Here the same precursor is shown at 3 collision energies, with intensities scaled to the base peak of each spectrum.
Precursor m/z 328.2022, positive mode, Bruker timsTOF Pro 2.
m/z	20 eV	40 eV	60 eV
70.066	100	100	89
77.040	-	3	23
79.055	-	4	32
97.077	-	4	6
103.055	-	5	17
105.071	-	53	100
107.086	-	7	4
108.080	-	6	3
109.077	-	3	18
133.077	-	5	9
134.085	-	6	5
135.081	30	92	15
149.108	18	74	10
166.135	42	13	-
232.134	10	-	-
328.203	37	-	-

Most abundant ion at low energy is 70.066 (C4H8N+); at high energy it is 105.071 (C8H9+).
Adduct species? [M+H]+
Fragment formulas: 166.135 C9H16N3+, 149.108 C9H13N2+, 135.081 C9H11O+, 109.077 C6H9N2+, 105.071 C8H9+, 103.055 C8H7+, 79.055 C6H7+, 77.040 C6H5+
So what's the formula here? C19H25N3O2
Structure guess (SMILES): [nH]1nc(C)c(C2CCCN2C(=O)Cc2cc(C)ccc2OC)c1C
